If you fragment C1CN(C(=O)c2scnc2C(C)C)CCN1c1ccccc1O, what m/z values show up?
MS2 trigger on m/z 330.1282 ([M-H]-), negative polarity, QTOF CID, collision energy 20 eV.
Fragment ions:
99.0279 46 / 126.0385 100 / 134.0604 5 / 330.1287 75
Collision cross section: 182.0
